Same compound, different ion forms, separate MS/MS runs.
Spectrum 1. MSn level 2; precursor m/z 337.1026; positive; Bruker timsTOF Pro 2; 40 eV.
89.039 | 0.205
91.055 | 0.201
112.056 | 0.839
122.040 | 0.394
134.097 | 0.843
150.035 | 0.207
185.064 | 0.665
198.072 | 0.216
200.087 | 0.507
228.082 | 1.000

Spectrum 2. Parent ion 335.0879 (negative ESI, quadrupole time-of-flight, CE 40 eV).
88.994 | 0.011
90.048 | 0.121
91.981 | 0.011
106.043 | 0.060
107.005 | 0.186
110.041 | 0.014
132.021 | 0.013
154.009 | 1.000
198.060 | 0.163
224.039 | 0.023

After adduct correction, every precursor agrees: 336.0953 from 337.1026 as [M+H]+; 336.0952 from 335.0879 as [M-H]-.
1. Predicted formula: C16H17FN2O3S
2. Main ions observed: from the [M+H]+ precursor, 228.082 C14H11FNO+, 200.087 C13H11FN+, 198.072 C13H9FN+, 122.040 C7H5FN+, 112.056 C6H7FN+
3. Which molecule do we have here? 2-[4-(ethylsulfamoyl)phenyl]-N-(3-fluorophenyl)acetamide
4. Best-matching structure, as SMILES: CCNS(=O)(=O)c1ccc(CC(=O)Nc2cccc(F)c2)cc1
